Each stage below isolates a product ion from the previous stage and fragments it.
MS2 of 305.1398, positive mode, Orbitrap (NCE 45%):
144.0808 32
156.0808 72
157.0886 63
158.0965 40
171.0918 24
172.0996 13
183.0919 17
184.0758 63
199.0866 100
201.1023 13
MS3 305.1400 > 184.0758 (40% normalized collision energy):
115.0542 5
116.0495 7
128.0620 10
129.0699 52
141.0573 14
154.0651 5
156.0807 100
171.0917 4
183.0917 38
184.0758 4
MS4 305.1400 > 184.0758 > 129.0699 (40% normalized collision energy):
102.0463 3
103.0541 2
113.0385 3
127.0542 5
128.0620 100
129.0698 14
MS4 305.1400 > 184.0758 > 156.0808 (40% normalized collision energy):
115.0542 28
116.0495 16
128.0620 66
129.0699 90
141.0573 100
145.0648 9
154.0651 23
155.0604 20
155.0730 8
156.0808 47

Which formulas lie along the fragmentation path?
C18H17N4O+ -(C6H7N3)-> C12H10NO+ -(C2HNO)-> C10H9+
C18H17N4O+ -(C6H7N3)-> C12H10NO+ -(CO)-> C11H10N+
Which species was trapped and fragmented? [M+H]+. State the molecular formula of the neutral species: C18H16N4O. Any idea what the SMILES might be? Cc1ccc2nc(C)c(C(=O)NN=Cc3cccnc3)cc2c1.
